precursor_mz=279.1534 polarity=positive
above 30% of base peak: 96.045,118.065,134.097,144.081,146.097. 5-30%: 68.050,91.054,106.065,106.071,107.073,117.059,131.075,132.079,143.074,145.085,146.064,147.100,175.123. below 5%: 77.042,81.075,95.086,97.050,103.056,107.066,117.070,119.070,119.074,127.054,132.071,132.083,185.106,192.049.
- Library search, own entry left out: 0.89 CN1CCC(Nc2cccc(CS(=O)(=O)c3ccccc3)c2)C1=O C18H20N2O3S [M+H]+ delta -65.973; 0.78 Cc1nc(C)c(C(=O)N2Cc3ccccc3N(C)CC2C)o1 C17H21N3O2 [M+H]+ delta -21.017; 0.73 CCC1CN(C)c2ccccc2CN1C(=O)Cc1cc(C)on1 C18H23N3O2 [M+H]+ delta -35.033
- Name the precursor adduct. [M+H]+
- Possible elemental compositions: C13H27O2PS (-2.9 ppm), C15H22N2OS (+3.0 ppm), C14H27ClOS (-3.6 ppm), C7H18F4N6O (-6.1 ppm); 18 CHNOPSFCl formulas within 10 ppm
- Write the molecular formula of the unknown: C15H22N2OS
- Compute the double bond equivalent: 6
- Deduced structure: CC(C)SCc1cccc(NC2CCN(C)C2=O)c1
- Best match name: 1-methyl-3-({3-[(propan-2-ylsulfanyl)methyl]phenyl}amino)pyrrolidin-2-one
- Which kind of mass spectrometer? Bruker timsTOF Pro 2
- Energy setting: 40 eV
- CCS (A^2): 171.2
